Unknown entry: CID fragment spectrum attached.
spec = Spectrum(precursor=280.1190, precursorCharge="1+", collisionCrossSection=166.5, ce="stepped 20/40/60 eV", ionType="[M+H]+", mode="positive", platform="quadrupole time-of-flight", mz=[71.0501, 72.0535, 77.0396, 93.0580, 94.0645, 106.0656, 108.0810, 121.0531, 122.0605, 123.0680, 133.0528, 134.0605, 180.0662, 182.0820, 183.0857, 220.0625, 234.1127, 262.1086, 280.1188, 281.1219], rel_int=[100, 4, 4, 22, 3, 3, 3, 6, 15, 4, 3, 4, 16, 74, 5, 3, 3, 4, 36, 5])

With [M+H]+ as the ion type, we get M = 280.1190 - 1.0073 = 279.1117.
Candidates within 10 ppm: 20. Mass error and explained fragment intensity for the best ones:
C14H17NO5 +3.8 ppm, 55%
C12H19F2NO2S +4.5 ppm, 56%
C8H18N5O4P +7.5 ppm, 56%
C9H15F2N5O3 -9.2 ppm, 49%
Equal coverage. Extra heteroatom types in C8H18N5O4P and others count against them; C14H17NO5 stands (+3.8 ppm, RDBE 7).
Assign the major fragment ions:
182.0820 C9H12NO3+, loss of C5H6O2
180.0662 C9H10NO3+, loss of C5H8O2
122.0605 C7H8NO+, loss of C7H10O4
121.0531 C7H7NO+, loss of C7H11O4
93.0580 C6H7N+, loss of C8H11O5
77.0396 C6H5+, loss of C8H13NO5; phenyl
71.0501 C4H7O+, loss of C10H11NO4
Result: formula C14H17NO5, SMILES N(C(=O)C1CCCO1)c1ccc(OCC(=O)O)cc1C
